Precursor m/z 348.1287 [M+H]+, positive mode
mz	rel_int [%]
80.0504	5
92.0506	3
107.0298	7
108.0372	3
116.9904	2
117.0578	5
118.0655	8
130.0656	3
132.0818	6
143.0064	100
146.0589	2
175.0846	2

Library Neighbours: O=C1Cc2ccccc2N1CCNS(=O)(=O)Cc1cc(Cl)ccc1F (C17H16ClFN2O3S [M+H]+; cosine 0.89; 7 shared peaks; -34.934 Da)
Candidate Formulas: C18H19ClFN3O (+3.9 ppm), C10H17N7O7 (+7.1 ppm), C21H18ClN3 (+7.2 ppm), C11H24F2N3O3PS (-8.6 ppm), C19H14FN5O (+9.2 ppm); 70 CHNOPSFCl formulas within 10 ppm
Formula: C18H19ClFN3O
Fragments: 143.0064 C7H5ClF+, 118.0655 C8H8N+, 117.0578 C8H7N+, 108.0372 C7H5F+, 107.0298 C7H4F+
Rdbe: 10
Smiles: CN1C(=O)CC(CNCc2ccc(Cl)c(F)c2)C1c1cccnc1
Instrument: Bruker timsTOF Pro 2
Collision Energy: 60 eV
